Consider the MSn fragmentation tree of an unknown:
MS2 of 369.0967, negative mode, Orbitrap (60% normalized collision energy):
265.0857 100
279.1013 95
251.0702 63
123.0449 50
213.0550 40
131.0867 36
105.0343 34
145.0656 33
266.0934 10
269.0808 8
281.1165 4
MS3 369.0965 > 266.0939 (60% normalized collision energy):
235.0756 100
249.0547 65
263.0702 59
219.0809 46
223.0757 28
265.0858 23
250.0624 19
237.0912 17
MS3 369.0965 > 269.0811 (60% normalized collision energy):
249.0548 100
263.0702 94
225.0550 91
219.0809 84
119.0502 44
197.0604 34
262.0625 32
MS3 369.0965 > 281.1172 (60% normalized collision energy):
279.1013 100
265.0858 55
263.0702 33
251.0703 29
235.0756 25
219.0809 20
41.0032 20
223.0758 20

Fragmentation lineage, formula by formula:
C20H17O7- -(C3H3O4)-> C17H14O3-
C20H17O7- -(C2O4)-> C18H17O3-
Question: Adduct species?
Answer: [M-H]-
Question: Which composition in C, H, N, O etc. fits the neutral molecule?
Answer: C20H18O7
Question: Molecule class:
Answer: Phenylpropanoids and polyketides / Depsides and depsidones
Question: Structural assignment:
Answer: C(C)(=CC)c1c2c(c(C)c(O)c1C(=O)O)OC(=O)c1c(C)cc(O)cc1O2
Question: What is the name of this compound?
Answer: aspergillusidone A
